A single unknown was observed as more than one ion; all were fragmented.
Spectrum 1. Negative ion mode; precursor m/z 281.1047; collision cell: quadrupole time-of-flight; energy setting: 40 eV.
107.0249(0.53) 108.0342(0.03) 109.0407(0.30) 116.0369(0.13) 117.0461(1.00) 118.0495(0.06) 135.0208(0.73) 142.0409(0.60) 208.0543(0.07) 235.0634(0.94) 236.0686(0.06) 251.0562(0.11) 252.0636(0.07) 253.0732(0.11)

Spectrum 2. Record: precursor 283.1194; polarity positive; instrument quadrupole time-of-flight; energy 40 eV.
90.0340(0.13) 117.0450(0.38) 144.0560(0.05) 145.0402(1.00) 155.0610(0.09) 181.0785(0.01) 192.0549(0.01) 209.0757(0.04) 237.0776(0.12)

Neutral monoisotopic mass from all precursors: 282.1120 from 281.1047 as [M-H]-; 282.1121 from 283.1194 as [M+H]+.
{"formula": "C15H14N4O2", "fragments": "from the [M+H]+ precursor, 237.0776 C13H9N4O+, 145.0402 C8H5N2O+, 144.0560 C8H6N3+, 117.0450 C7H5N2+, 90.0340 C6H4N+", "smiles": "c1ccc(C(=O)Nc2cccnc2OCC)c2[nH]ncc12"}
